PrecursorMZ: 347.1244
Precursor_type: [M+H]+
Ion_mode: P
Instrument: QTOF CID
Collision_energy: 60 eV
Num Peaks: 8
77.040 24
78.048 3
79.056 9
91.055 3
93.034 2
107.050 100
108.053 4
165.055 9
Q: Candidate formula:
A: C17H18N2O6
Q: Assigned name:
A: 2-[3-({[5-(oxolan-2-yl)-1,3-oxazol-4-yl]formamido}methyl)phenoxy]acetic acid
Q: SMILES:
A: O=C(O)COc1cccc(CNC(=O)c2ncoc2C2CCCO2)c1
